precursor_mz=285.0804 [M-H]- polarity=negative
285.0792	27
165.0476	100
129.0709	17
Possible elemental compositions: C16H15ClN2O (+1.3 ppm), C14H14N4OS (-4.0 ppm), C10H20Cl2N2O3 (+9.0 ppm); 39 CHNOPSFCl formulas within 10 ppm. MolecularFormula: C16H15ClN2O. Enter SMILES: O=C(Nc1ccncc1)C1(c2ccccc2Cl)CCC1. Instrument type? Bruker timsTOF Pro 2. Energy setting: 20 eV.
